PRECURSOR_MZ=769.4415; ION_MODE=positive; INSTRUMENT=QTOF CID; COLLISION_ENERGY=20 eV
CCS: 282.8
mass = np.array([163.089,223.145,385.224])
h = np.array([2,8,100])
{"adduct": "[2M+H]+", "formula": "C21H28N4O3", "precursor_ion": "C42H57N8O6+", "rdbe": "10", "smiles": "C1CCCN(C(=O)C2CCC(NC(=O)NCCc3noc4ccccc34)C2)C1"}
